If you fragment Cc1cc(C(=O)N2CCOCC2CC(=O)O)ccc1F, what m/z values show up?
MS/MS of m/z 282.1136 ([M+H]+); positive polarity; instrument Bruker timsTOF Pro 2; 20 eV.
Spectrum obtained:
* 86.060 : 0.096
* 128.071 : 0.034
* 137.040 : 1.000
* 222.093 : 0.100
* 264.104 : 0.048
* 282.114 : 0.048
Collision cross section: 160.0
